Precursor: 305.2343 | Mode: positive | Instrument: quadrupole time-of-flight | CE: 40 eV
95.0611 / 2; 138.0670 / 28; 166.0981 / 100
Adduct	[M+H]+
Candidate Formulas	C14H29FN4O2 (-1.4 ppm), C17H28N4O (+2.3 ppm), C14H32N4OS (-8.7 ppm); 8 CHNOPSFCl formulas within 10 ppm
Formula	C17H28N4O
Smiles	CCn1nc(C)c(NC(=O)NC2CC2C2CCCCC2)c1C
Name	3-(2-cyclohexylcyclopropyl)-1-(1-ethyl-3,5-dimethyl-1H-pyrazol-4-yl)urea
